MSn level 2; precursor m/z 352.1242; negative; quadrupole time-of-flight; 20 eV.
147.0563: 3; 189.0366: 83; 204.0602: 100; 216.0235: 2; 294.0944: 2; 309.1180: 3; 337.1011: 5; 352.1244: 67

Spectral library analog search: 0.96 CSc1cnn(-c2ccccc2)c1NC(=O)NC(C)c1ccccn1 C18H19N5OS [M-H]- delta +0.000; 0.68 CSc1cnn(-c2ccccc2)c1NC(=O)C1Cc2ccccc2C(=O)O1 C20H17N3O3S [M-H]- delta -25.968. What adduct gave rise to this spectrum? [M-H]-. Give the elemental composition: C18H19N5OS. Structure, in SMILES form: CSc1cnn(-c2ccccc2)c1NC(=O)NCc1cccc(C)n1.
